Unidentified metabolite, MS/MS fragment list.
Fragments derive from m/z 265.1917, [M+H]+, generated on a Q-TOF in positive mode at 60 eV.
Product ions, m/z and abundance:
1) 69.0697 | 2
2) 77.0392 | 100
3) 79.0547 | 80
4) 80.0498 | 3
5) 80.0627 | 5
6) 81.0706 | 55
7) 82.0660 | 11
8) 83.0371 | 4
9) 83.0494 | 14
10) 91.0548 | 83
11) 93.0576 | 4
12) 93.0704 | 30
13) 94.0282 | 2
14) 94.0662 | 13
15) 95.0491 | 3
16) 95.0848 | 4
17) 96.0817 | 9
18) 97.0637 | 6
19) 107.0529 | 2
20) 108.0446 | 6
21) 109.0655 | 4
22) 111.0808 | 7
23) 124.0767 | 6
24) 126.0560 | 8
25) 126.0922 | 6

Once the [M+H]+ adduct is accounted for, M = 265.1917 - 1.0073 = 264.1844 Da.
Only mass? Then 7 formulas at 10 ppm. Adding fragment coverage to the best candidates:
C8H24N8S -0.2 ppm, 26%
C15H24N2O2 +2.4 ppm, 98%
C10H25ClN6 +5.7 ppm, 2%
C8H21FN8O +8.3 ppm, 27%
With C15H24N2O2, the peak at m/z 126.0560 becomes C6H8NO2+; with C8H21FN8O it stays unassigned.
Note: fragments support C15H24N2O2 best. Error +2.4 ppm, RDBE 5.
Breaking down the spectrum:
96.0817 C6H10N+, loss of C9H15NO2
94.0662 C6H8N+, loss of C9H17NO2
93.0704 C7H9+, loss of C8H16N2O2
91.0548 C7H7+, loss of C8H18N2O2
83.0494 C5H7O+, loss of C10H18N2O
82.0660 C5H8N+, loss of C10H17NO2
81.0706 C6H9+, loss of C9H16N2O2
79.0547 C6H7+, loss of C9H18N2O2
77.0392 C6H5+, loss of C9H20N2O2
Candidate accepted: C1OCCC12CCN(C(=O)NC1CC13CCCC3)C2, C15H24N2O2.
